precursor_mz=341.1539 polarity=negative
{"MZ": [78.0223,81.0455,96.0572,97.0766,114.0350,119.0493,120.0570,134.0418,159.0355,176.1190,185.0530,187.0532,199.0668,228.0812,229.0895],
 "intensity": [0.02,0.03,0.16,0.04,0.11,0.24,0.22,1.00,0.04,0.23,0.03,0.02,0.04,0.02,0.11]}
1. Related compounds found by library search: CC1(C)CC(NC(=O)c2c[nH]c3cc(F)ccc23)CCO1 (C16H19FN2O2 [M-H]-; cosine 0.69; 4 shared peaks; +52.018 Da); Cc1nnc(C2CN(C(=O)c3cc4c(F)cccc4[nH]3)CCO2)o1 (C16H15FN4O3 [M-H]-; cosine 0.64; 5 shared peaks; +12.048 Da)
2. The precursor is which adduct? [M-H]-
3. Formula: C17H19FN6O
4. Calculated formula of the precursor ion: C17H18FN6O-
5. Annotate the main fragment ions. 96.0572 C4H6N3-
6. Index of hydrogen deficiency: 11
7. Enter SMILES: Cc1cc(NC(=O)c2cn(-c3ccc(F)cc3)nn2)n(C(C)(C)C)n1
8. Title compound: N-(1-tert-butyl-3-methyl-1H-pyrazol-5-yl)-1-(4-fluorophenyl)-1H-1,2,3-triazole-4-carboxamide
9. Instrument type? Bruker timsTOF Pro 2
10. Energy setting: 40 eV
11. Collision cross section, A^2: 191.3
